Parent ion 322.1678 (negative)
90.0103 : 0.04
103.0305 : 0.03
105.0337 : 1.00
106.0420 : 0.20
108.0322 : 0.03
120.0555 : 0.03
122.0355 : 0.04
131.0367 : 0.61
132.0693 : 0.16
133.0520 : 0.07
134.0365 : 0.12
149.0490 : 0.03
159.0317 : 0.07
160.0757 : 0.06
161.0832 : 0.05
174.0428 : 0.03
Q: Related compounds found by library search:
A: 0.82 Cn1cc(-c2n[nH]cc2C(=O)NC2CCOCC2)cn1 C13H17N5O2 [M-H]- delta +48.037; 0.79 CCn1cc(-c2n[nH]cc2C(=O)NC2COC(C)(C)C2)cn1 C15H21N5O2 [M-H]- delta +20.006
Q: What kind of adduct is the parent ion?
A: [M-H]-
Q: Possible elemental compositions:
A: C10H23ClFN9 (+0.6 ppm), C18H21N5O (+1.4 ppm), C16H26N3O2P (-3.7 ppm), C15H31ClNO2P (-9.3 ppm), C16H31Cl2NO (-9.9 ppm); 23 CHNOPSFCl formulas within 10 ppm
Q: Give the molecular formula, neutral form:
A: C18H21N5O
Q: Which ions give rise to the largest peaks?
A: 161.0832 C8H9N4-; 160.0757 C10H10NO-; 159.0317 C7H3N4O-; 134.0365 C6H4N3O-; 133.0520 C6H5N4-; 131.0367 C6H3N4-; 122.0355 C5H4N3O-; 106.0420 C5H4N3-
Q: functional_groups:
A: amide, benzene ring, pyrazole
Q: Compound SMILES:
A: CCn1cc(-c2n[nH]cc2C(=O)NCCc2cccc(C)c2)cn1
Q: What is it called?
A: 1'-ethyl-N-[2-(3-methylphenyl)ethyl]-1H,1'H-[3,4'-bipyrazole]-4-carboxamide
Q: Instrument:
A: Bruker timsTOF Pro 2
Q: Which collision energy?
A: 60 eV
Q: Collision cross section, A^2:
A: 185.8
